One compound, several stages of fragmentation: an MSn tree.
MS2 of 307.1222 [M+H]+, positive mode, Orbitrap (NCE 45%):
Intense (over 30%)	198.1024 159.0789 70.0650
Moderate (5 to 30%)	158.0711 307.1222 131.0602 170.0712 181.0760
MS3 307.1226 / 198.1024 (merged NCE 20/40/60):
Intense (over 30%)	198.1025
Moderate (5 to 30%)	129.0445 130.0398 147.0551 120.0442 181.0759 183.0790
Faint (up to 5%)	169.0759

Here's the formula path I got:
C14H19N4O2S+, minus C2H7NO2S gives C12H12N3+
Q: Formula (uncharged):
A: C14H18N4O2S
Q: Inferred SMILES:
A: CN(C1CCN(c2cnc3ccccc3n2)C1)S(C)(=O)=O
